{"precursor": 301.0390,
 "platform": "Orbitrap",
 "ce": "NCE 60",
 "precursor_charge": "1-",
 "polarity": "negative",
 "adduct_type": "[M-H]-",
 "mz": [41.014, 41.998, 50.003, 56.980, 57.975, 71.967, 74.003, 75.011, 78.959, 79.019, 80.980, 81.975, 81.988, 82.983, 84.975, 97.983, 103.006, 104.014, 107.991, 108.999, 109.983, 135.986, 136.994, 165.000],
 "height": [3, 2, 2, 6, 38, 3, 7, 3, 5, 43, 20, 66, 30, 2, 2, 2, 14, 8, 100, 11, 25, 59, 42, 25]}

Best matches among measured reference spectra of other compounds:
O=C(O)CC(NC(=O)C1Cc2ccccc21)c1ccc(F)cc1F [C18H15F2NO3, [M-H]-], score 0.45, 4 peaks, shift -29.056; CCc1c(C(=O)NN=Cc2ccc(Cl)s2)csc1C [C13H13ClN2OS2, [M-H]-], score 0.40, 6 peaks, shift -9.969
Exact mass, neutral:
302.0474
Which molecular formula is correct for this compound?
C13H10N4O3S
Annotated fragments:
165.000 C6H3N3OS-; 104.014 C6H2NO-; 103.006 C6HNO-; 75.011 C5HN-; 74.003 C5N-
Which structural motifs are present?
nitro; thioether; benzene ring; furan
Compound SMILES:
O=[N+]([O-])c1ccc(CSc2n[nH]c(-c3ccco3)n2)cc1
